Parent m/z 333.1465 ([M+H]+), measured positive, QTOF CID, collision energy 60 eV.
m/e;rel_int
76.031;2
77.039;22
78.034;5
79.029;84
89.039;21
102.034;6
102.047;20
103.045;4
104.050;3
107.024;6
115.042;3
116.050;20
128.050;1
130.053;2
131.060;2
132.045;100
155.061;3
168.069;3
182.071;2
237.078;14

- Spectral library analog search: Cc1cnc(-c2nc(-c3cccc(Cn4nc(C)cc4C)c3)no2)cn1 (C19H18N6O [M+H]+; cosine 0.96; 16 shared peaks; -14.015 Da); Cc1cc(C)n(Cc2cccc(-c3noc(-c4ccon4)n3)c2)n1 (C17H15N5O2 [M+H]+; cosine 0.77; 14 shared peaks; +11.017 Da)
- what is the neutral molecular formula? C18H16N6O
- Determine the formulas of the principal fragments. 237.078 C13H9N4O+, 89.039 C7H5+, 79.029 C4H3N2+, 78.034 C5H4N+, 77.039 C6H5+
- Key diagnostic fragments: 77.039 = phenyl
- Notes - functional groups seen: benzene ring, pyrazole
- Can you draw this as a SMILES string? c1nccnc1-c1nc(-c2cccc(Cn3nc(C)cc3C)c2)no1
